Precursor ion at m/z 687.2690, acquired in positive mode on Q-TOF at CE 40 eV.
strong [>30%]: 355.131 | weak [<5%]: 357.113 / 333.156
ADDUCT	[2M+Na]+
FORMULA	C14H24N2O5S
RDBE	4
